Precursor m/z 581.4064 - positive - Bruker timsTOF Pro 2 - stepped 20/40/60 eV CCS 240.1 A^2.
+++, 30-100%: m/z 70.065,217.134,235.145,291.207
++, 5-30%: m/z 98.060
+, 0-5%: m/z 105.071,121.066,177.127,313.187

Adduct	[2M+H]+
Formula	C17H26N2O2
Diagnostic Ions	70.065 = pyrrolinium (proline/pyrrolidine immonium)
Smiles	C1CCN(C(=O)NCc2cccc(COC(C)(C)C)c2)C1
